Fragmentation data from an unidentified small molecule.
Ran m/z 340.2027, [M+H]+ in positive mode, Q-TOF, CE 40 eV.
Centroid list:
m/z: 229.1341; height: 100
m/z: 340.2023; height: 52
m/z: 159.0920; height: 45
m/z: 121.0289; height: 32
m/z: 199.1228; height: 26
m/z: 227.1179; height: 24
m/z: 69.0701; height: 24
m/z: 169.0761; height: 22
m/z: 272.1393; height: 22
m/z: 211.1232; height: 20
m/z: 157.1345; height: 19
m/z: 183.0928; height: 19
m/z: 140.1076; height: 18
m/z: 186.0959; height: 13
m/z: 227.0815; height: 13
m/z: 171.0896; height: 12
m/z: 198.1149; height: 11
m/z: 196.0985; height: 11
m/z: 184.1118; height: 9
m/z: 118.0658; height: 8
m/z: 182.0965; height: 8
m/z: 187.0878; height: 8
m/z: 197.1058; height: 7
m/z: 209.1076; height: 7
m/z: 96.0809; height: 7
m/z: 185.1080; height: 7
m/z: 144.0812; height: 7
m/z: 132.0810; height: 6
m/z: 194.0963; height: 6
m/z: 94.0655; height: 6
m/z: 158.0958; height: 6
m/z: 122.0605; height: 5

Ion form [M+H]+; neutral M computed as 340.2027 - 1.0073 = 339.1954.
At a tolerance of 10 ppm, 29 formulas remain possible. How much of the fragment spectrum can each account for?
C11H27FN7O2P +1.9 ppm, 77%
C20H25N3O2 +2.2 ppm, 95%
C18H30NO3P -2.7 ppm, 89%
C10H23F2N9O2 +3.4 ppm, 73%
C13H22FN9O +6.7 ppm, 85%
Top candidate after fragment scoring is C20H25N3O2 at +2.2 ppm with RDBE 10.
Product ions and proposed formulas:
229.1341 C14H17N2O+, loss of C6H9NO
227.1179 C14H15N2O+, loss of C6H11NO
199.1228 C13H15N2+, loss of C7H11NO2
159.0920 C10H11N2+, loss of C10H15NO2
121.0289 C7H5O2+, loss of C13H21N3
Annotation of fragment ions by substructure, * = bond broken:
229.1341 *C1CCOC1c1ccnn1-c1ccccc1C
227.1179 *C1CCOC1c1ccnn1-c1ccccc1C
159.0920 *c1ccnn1-c1ccccc1C
With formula C20H25N3O2, the structure that explains the spectrum is Cc1ccccc1-n1nccc1C1OCCC1C(=O)NC(C)C1CC1.
